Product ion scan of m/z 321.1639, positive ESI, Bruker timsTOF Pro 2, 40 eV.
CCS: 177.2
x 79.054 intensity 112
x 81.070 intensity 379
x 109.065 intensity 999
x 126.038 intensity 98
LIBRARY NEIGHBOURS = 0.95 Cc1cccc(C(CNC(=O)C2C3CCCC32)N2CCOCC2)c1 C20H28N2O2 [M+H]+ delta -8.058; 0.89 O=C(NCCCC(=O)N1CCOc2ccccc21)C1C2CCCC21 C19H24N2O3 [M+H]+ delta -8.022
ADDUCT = [M+H]+
CANDIDATE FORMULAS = C17H21F5 (+0.9 ppm), C17H24N2O2S (+2.4 ppm), C14H22F6O (-2.7 ppm), C15H26FO4P (+4.2 ppm), C13H24N2O7 (-5.4 ppm); 35 CHNOPSFCl formulas within 10 ppm
FORMULA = C17H24N2O2S
FRAGMENTS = 109.065 C7H9O+, 81.070 C6H9+, 79.054 C6H7+
SMILES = O=C(NCC(c1cccs1)N1CCOCC1)C1C2CCCC21
NAME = N-[2-(morpholin-4-yl)-2-(thiophen-2-yl)ethyl]bicyclo[3.1.0]hexane-6-carboxamide
